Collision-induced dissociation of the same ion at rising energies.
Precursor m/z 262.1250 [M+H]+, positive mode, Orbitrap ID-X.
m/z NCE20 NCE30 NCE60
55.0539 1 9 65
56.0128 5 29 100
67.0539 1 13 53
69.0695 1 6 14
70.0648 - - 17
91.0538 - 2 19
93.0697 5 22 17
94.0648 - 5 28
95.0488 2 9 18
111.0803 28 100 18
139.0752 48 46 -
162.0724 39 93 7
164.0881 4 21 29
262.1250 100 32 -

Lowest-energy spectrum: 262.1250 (C12H18F2NO3+) on top. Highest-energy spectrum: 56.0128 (C2H2NO+) on top.
Question: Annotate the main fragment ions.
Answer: 164.0881 C7H12F2NO+, 162.0724 C7H10F2NO+, 139.0752 C8H11O2+, 111.0803 C7H11O+, 95.0488 C6H7O+, 94.0648 C6H8N+, 93.0697 C7H9+, 91.0538 C7H7+
Question: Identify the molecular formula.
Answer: C12H17F2NO3
Question: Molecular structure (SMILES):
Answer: CC1(C)OCC2CC21C(=O)N1CC(OC(F)F)C1
